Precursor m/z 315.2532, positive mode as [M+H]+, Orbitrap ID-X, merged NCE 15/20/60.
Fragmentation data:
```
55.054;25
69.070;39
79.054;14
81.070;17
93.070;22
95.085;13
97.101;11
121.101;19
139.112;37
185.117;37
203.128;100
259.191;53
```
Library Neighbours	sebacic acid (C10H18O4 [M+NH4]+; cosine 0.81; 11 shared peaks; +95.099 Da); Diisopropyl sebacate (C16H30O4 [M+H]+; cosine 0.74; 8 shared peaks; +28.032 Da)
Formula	C18H34O4
Fragments	259.191 C14H27O4+, 203.128 C10H19O4+, 185.117 C10H17O3+, 139.112 C9H15O+, 69.070 C5H9+
Groups	ester; long alkyl chain
Smiles	CCCCOC(=O)CCCCCCCCC(=O)OCCCC
Name	Dibutyl sebacate
